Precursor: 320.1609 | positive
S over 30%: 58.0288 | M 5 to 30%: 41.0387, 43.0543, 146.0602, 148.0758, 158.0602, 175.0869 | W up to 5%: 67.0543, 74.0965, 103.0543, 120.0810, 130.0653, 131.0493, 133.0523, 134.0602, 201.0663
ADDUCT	[M+H]+
NEUTRAL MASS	319.1532
FORMULA	C16H21N3O4
FRAGMENTS	175.0869 C10H11N2O+; 158.0602 C10H8NO+; 148.0758 C9H10NO+; 146.0602 C9H8NO+; 130.0653 C9H8N+; 58.0288 C2H4NO+; 43.0543 C3H7+; 41.0387 C3H5+
RDBE	8
SMILES	O=C(O)C(Cc1c[nH]c2ccc(O)cc12)NC(=O)N(C)C(C)C
INSTRUMENT	Orbitrap ID-X
COLLISION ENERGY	60% (normalized)
